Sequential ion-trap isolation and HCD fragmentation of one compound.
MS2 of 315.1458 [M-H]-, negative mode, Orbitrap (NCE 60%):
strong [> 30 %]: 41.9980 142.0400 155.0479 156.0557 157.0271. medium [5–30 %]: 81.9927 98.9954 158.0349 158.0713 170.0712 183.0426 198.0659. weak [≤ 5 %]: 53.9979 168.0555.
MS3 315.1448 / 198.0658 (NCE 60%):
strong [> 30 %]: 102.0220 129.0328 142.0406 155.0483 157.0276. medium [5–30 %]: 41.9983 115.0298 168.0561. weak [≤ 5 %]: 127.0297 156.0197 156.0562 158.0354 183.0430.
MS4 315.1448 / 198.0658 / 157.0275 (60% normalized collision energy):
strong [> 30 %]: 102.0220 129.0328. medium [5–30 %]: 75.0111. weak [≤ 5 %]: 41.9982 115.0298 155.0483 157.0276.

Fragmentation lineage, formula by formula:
C16H19N4O3-, minus C5H11NO2 gives C11H8N3O-, minus C3H5 gives C8H3N3O-
Molecular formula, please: C16H20N4O3. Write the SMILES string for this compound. CC1Nc2cc(C#N)ccc2NC(=O)C1NC(=O)OC(C)(C)C.
